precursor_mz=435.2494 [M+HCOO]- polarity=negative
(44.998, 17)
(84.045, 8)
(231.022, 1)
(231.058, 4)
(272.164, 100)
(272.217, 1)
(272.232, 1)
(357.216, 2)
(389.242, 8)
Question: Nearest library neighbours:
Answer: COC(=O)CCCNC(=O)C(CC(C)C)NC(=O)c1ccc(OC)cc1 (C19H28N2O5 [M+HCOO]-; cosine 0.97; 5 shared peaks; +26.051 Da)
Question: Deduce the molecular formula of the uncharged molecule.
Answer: C22H34N2O4
Question: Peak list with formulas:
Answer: 44.998 CHO2-
Question: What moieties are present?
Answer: ester, amide, methoxy, benzene ring
Question: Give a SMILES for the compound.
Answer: COC(=O)CCCNC(=O)C(CC(C)C)NC(=O)c1ccc(C(C)(C)C)cc1
Question: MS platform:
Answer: Orbitrap ID-X
Question: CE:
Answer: NCE 20%
